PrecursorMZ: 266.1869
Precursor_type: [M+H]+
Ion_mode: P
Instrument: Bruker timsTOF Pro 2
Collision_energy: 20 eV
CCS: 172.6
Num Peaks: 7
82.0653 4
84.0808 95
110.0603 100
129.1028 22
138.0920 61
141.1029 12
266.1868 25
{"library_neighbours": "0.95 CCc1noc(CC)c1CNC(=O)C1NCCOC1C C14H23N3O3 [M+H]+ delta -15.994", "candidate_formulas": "C7H23N9S (-0.3 ppm), C14H23N3O2 (+2.2 ppm), C12H28NO3P (-4.0 ppm), C13H28ClNO2 (-4.7 ppm), C7H20FN9O (+8.1 ppm); 7 CHNOPSFCl formulas within 10 ppm", "formula": "C14H23N3O2", "fragments": "138.0920 C8H12NO+; 110.0603 C6H8NO+; 84.0808 C5H10N+", "rdbe": "5", "smiles": "CCc1noc(CC)c1CNC(=O)C1CCCCN1"}
